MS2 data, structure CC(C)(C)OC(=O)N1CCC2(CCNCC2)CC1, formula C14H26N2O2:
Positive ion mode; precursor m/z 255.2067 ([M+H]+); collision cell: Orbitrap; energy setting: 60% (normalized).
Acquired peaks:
(112.1118,2) C7H14N+; (126.1274,3) C8H16N+; (138.1274,100) C9H16N+; (155.1539,36) C9H19N2+; (199.1436,17) C10H19N2O2+
